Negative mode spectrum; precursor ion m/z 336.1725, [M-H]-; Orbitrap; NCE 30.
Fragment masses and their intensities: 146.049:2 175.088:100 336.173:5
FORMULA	C20H23N3O2
FRAGMENTS	175.088 C10H11N2O-
SMILES	c1ccccc1CCCNC(=O)Nc1ccc2c(c1)CC(=O)N2CC
